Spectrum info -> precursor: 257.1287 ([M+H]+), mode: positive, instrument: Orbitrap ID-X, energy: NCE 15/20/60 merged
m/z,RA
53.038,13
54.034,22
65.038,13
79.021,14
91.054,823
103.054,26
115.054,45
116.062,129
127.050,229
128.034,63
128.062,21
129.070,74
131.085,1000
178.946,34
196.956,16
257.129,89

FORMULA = C15H16N2O2
SMILES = Cc1nc(C(=O)NC2CC(c3ccccc3)C2)co1
